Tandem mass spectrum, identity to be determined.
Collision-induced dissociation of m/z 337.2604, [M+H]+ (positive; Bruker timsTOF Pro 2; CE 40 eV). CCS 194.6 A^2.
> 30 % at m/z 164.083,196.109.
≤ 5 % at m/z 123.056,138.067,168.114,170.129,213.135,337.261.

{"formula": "C18H32N4O2", "rdbe": "5", "name": "3-[1-(2-methoxyethyl)-3,5-dimethyl-1H-pyrazol-4-yl]-1-[(1-methylcycloheptyl)methyl]urea", "smiles": "COCCn1nc(C)c(NC(=O)NCC2(C)CCCCCC2)c1C"}
